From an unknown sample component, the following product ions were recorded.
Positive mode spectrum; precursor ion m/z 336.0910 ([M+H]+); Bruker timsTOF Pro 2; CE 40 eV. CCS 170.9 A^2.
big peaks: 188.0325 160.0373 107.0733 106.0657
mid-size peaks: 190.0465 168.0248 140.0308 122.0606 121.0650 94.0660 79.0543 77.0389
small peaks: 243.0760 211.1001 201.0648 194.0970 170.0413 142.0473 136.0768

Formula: C16H17NO5S
Smiles: c1c(CC(=O)O)ccc(OC)c1S(=O)(=O)Nc1ccc(C)cc1
